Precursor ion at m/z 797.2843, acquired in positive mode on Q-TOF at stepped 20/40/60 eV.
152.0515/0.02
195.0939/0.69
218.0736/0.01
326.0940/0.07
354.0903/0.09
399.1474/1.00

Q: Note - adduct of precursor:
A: [2M+H]+
Q: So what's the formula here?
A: C20H19FN4O4
Q: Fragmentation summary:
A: 326.0940 C17H13FN3O3+
Q: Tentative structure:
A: CN(C)C(=O)c1cc(NCc2noc(C3COc4ccccc4O3)n2)ccc1F
Q: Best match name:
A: 5-({[5-(2,3-dihydro-1,4-benzodioxin-2-yl)-1,2,4-oxadiazol-3-yl]methyl}amino)-2-fluoro-N,N-dimethylbenzamide
